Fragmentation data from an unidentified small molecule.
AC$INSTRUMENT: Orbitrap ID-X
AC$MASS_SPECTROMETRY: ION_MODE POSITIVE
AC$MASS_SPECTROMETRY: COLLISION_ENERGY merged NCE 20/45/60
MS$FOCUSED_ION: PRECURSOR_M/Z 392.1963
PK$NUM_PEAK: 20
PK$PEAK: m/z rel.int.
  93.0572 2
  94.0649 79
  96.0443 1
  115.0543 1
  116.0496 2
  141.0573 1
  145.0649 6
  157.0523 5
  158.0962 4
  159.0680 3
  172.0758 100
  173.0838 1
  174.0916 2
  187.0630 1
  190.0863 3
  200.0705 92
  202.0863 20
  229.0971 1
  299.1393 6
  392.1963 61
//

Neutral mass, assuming [M+H]+: 392.1963 - 1.0073 = 391.1890 Da.
37 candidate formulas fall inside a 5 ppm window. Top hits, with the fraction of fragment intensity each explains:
C17H26N7O2P +1.2 ppm, 98%
C23H25N3O3 -1.5 ppm, 100%
C16H22FN9O2 +2.5 ppm, 98%
C16H25N9OS -3.2 ppm, 64%
C20H26FN3O4 -4.4 ppm, 100%
Fragment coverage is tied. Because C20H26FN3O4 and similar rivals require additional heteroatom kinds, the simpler C23H25N3O3 is chosen (-1.5 ppm; RDBE 13).
Proposed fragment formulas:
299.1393 C17H19N2O3+, loss of C6H7N
202.0863 C12H12NO2+, loss of C11H14N2O
200.0705 C12H10NO2+, loss of C11H16N2O
172.0758 C11H10NO+, loss of C12H16N2O2
157.0523 C10H7NO+, loss of C13H19N2O2
145.0649 C10H9O+, loss of C13H17N3O2
94.0649 C6H8N+, loss of C17H18N2O3
Substructures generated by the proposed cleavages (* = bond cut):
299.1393 *C1(O)CCN(C(=O)c2cc3ccc(OC)cc3nc2C)CC1
202.0863 *C(=O)c1cc2ccc(OC)cc2nc1C
200.0705 *C(=O)c1cc2ccc(OC)cc2nc1C
172.0758 *c1cc2ccc(OC)cc2nc1C
Final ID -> COc1ccc2cc(C(=O)N3CCC(O)(Cc4ccncc4)CC3)c(C)nc2c1 | C23H25N3O3
